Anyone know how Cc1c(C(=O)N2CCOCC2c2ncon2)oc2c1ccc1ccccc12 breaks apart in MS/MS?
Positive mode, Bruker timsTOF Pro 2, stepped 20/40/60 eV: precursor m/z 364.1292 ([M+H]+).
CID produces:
strong (>30%): 153.070 209.061
medium (5-30%): 152.063
weak (<5%): 151.055 165.070 182.058 364.129
CCS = 182.7
